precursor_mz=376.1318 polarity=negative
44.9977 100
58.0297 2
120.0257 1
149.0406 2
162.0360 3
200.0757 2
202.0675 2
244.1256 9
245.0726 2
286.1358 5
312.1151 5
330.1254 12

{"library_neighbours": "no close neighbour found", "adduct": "[M+HCOO]-", "formula": "C17H18FN3O3", "neutral_losses": "CH2O2 (formic acid from the adduct) to 330.1254", "smiles": "O=C(Cc1cc(-c2ccc(F)cc2)on1)N1CCN(C(C)=O)CC1", "instrument": "Orbitrap ID-X, MSn scans merged into one pseudo-MS2", "collision_energy": "NCE 15/20/40/60 merged"}
